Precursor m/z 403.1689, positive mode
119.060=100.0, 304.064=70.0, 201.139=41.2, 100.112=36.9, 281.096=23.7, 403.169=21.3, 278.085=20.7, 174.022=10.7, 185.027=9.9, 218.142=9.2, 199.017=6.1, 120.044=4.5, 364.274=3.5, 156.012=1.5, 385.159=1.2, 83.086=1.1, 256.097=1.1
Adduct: [M+H]+
Neutral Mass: 402.1613
Formula: C21H26N2O4S
Smiles: CCOc1ccc(S(=O)(=O)Nc2ccccc2C(=O)NC2CCCCC2)cc1
Instrument: Orbitrap ID-X
Collision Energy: 20% (normalized)
